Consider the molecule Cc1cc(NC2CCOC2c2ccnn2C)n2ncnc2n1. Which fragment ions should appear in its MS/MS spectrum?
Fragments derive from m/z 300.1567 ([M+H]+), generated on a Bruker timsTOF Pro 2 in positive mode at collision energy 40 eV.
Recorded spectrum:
> 30 % at m/z 109.0519	150.0785 [C6H8N5+]	95.0614 [C5H7N2+]	198.1037	123.0566 [C6H7N2O+]	186.1017	270.1473 [C13H16N7+]	216.1137.
